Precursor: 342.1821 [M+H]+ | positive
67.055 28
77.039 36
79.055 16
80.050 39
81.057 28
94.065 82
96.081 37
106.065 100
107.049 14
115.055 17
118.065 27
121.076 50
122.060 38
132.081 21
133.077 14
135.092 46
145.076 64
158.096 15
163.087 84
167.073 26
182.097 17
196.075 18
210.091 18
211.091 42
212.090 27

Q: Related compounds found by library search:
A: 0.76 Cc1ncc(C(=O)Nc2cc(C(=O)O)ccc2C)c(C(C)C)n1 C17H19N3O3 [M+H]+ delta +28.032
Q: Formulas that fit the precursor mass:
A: C19H23N3O3 (+2.6 ppm), C14H24ClN7O (+5.1 ppm), C14H23F4N3O2 (+6.4 ppm), C12H28FN5OS2 (+8.5 ppm), C12H28N3O6P (+9.5 ppm); 41 CHNOPSFCl formulas within 10 ppm
Q: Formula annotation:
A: C19H23N3O3
Q: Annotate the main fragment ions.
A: 163.087 C9H11N2O+; 145.076 C9H9N2+; 121.076 C7H9N2+; 106.065 C7H8N+; 94.065 C6H8N+
Q: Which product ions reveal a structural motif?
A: 77.039 = phenyl
Q: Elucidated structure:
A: Cc1ncc(C(=O)Nc2ccc(CC(C)C(=O)O)cc2)c(C(C)C)n1
Q: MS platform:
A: Bruker timsTOF Pro 2
Q: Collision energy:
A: 60 eV
Q: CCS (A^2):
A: 177.9
